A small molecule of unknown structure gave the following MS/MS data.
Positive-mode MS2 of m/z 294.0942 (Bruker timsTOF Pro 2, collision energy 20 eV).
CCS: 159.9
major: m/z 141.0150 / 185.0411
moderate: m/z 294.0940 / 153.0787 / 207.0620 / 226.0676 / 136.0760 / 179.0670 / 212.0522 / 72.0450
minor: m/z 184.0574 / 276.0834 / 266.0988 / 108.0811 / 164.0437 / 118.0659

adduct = [M+H]+
formula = C15H13F2NO3
smiles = O=C(c1cccc(F)c1F)N1CCOC(c2ccco2)C1
